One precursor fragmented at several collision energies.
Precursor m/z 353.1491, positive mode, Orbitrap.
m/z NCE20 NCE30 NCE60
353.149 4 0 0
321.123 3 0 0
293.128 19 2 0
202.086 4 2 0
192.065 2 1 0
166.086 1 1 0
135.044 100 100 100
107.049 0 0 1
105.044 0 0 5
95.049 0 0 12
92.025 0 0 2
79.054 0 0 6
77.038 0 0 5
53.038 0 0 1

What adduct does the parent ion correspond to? [M+H]+. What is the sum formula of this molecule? C20H20N2O4. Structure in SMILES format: COC(=O)C(Cc1c[nH]c2ccccc12)NC(=O)c1ccccc1OC.
